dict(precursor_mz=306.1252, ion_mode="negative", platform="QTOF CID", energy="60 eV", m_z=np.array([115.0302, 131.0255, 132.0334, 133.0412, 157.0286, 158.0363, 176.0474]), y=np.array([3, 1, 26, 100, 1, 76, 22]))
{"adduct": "[M-H]-", "formula": "C18H17N3O2", "smiles": "CC1(NC(=O)c2ccc3[nH]c(=O)[nH]c3c2)Cc2ccccc2C1"}
